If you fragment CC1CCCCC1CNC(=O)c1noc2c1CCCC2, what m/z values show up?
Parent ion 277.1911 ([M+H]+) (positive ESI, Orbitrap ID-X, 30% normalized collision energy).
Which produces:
intense: 69.0699 / 167.0818
moderate: 55.0543 / 111.1170 / 122.0602 / 124.0758 / 277.1916
faint: 41.0387 / 72.0808 / 150.0553
